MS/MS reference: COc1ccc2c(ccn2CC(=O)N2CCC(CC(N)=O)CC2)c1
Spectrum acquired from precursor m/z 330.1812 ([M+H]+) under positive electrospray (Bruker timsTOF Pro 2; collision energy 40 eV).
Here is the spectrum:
INTENSE [30-100%]: 160.0762 [C10H10NO+]
MODERATE [5-30%]: 117.0578 [C8H7N+], 145.0528 [C9H7NO+]
FAINT [0-5%]: 162.0921 [C10H12NO+], 147.0683 [C9H9NO+]
CCS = 177.2
